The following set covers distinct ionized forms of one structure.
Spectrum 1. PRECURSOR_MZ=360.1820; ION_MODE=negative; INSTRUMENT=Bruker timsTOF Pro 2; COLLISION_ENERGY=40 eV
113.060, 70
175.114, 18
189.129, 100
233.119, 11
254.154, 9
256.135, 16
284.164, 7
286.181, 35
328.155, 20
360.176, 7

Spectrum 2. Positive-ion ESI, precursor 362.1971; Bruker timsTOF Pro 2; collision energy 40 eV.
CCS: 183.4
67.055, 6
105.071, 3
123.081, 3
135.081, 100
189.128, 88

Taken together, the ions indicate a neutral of 361.1893 from 360.1820 as [M-H]-, 361.1898 from 362.1971 as [M+H]+.
Q: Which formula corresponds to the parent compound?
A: C20H27NO5
Q: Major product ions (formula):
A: from the [M-H]- precursor, 328.155 C19H22NO4-, 286.181 C18H24NO2-, 189.129 C13H17O-, 175.114 C12H15O-, 113.060 C6H9O2-
Q: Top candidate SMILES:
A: COc1cc(C2(C(=O)N3CCOC(CC(=O)O)C3)CCCC2)ccc1C
